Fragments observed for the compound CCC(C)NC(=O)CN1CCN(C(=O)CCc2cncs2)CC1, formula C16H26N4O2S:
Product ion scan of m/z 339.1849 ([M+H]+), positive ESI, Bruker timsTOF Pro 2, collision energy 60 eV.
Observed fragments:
above 30% of base peak: 98.0064 [C4H4NS+]	99.0926 [C5H11N2+] | 5-30%: 112.0223 [C5H6NS+]	70.0653 [C4H8N+]	209.0747 [C10H13N2OS+]	85.0109	84.0683 [C4H8N2+]	140.0167 [C6H6NOS+]	82.0655 [C5H8N+] | below 5%: 70.9953	83.0603 [C4H7N2+]
